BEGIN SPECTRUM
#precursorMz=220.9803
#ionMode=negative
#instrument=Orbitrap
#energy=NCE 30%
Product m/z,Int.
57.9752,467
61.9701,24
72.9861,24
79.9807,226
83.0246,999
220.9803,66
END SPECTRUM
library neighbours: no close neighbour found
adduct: [M-H]-
formula: C4H6N4O3S2
fragments: 79.9807 H2NO2S-
name: acetazolamide
smiles: CC(=O)Nc1nnc(S(N)(=O)=O)s1
